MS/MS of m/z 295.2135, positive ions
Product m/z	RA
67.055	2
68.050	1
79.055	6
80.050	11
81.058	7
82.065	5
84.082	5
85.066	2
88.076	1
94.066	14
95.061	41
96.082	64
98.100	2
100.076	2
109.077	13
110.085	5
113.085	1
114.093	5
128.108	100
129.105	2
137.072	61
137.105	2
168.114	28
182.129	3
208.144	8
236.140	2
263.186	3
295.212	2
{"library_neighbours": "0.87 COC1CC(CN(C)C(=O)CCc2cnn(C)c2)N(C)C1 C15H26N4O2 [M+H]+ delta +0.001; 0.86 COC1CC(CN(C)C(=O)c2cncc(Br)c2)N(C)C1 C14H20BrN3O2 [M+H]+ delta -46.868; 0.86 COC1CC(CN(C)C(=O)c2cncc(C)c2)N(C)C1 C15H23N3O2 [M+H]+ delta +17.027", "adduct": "[M+H]+", "neutral_mass": "294.2056", "formula": "C15H26N4O2", "groups": "amide, methoxy, tertiary amine, pyrrolidine, imidazole", "name": "N-{[(2S,4S)-4-methoxy-1-methylpyrrolidin-2-yl]methyl}-N-methyl-3-(1-methyl-1H-imidazol-5-yl)propanamide", "smiles": "O(C)C1CC(CN(C)C(=O)CCc2cncn2C)N(C)C1", "instrument": "Bruker timsTOF Pro 2", "collision_energy": "40 eV", "ccs": "162.8"}
